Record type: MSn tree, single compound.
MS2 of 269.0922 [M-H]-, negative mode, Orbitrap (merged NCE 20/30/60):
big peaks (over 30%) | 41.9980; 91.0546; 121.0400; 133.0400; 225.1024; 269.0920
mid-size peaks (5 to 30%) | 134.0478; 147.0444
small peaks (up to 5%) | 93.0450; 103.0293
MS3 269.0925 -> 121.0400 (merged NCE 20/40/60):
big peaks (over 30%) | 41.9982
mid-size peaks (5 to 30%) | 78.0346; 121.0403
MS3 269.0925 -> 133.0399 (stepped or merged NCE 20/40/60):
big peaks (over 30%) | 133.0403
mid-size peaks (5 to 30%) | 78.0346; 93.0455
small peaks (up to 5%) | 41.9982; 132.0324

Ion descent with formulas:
C15H13N2O3- -(C9H8O2)-> C6H5N2O-
C15H13N2O3- -(C8H8O2)-> C7H5N2O-
Elemental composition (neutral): C15H14N2O3. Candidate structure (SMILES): O=C(NC(Cc1ccccc1)C(=O)O)c1cccnc1.
